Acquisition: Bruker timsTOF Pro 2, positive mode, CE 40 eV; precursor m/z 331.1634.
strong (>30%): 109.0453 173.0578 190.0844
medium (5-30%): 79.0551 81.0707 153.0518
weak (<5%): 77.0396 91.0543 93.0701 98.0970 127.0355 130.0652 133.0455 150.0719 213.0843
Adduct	[M+H]+
Formula	C16H21F3N2O2
Groups	alcohol, urea, benzene ring, trifluoromethyl
Smiles	O=C(NC1CCC(O)CC1)NC(Cc1ccccc1)C(F)(F)F
Name	3-(4-hydroxycyclohexyl)-1-(1,1,1-trifluoro-3-phenylpropan-2-yl)urea
